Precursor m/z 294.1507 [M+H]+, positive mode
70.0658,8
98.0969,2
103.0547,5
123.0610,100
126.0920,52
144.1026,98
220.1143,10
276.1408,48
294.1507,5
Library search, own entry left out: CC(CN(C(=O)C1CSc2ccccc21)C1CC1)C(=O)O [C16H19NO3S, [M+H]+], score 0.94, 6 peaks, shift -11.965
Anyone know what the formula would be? C16H20FNO3
Fragment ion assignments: 276.1408 C16H19FNO2+; 220.1143 C13H15FNO+; 144.1026 C7H14NO2+; 126.0920 C7H12NO+; 123.0610 C8H8F+
In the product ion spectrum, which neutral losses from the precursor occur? H2O (water) to 276.1408
Structure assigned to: 3-[N-cyclopropyl-2-(2-fluorophenyl)propanamido]-2-methylpropanoic acid
Structure, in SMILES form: CC(CN(C(=O)C(C)c1ccccc1F)C1CC1)C(=O)O
MS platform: Bruker timsTOF Pro 2
Collision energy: 20 eV
Collision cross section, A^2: 162.3
